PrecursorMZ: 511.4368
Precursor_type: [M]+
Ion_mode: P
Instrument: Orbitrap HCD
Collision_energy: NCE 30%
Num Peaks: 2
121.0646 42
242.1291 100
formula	C32H55N4O+
precursor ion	C32H55N4O+
fragments	242.1291 C14H16N3O+; 121.0646 C8H9O+
diagnostic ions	121.0646 = methoxybenzyl
class	Phenol ethers / Anisoles
smiles	CCCCCCCCCCCCCCCC[N+](C)(C)CCN(Cc1ccc(OC)cc1)c1ncccn1
name	thonzonium
